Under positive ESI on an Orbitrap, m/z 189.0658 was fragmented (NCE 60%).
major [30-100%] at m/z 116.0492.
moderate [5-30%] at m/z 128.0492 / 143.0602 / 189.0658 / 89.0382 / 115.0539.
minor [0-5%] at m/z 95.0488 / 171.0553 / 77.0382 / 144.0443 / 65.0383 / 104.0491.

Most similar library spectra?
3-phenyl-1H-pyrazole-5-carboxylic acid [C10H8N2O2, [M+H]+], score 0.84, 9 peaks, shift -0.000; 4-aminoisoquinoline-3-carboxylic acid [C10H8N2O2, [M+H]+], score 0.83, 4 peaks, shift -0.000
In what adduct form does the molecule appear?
[M+H]+
MolecularFormula:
C10H8N2O2
Major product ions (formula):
171.0553 C10H7N2O+, 143.0602 C9H7N2+, 128.0492 C9H6N+
What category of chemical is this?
Organoheterocyclic compounds / Azoles
Inferred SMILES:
O=C(O)c1cnc(-c2ccccc2)[nH]1
